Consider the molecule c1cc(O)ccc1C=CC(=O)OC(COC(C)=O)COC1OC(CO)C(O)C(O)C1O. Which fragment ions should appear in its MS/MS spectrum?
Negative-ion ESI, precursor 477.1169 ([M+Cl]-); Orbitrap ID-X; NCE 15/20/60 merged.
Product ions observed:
m/z                 relative abundance  label
59.0133             21.1                C2H3O2-
117.0340            7.9                 C8H5O-
119.0496            32.3                C8H7O-
145.0287            100.0               C9H5O2-
163.0394            38.8                C9H7O3-
441.1400            66.6                C20H25O11-
